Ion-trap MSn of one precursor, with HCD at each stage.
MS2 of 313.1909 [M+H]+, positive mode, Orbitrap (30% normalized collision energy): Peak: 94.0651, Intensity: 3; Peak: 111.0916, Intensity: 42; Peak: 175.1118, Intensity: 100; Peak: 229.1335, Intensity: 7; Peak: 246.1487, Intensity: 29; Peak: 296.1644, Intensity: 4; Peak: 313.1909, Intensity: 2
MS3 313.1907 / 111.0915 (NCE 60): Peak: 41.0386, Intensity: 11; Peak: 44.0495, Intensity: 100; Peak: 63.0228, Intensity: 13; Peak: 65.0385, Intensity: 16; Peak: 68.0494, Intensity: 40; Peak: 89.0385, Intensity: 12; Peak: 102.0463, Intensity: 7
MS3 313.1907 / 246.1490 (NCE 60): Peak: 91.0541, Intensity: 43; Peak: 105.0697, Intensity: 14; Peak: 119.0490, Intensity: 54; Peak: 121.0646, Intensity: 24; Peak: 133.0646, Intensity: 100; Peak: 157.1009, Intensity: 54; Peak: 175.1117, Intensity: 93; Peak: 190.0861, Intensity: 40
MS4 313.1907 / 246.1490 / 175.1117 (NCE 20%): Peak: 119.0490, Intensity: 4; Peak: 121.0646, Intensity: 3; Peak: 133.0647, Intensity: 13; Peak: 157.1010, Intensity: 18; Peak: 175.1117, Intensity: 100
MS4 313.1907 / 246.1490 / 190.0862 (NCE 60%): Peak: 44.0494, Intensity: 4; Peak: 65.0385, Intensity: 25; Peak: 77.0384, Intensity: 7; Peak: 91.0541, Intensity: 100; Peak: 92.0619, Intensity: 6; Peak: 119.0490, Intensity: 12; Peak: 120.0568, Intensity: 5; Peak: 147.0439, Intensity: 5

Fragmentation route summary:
C19H25N2O2+, minus C13H14O2 gives C6H11N2+
C19H25N2O2+, minus C4H5N gives C15H20NO2+, minus C3H5NO gives C12H15O+
C19H25N2O2+, minus C4H5N gives C15H20NO2+, minus C4H8 gives C11H12NO2+
Molecular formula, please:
C19H24N2O2
Canonical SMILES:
CC1(C)CCc2cc(CC(=O)NCCn3cccc3)ccc2O1
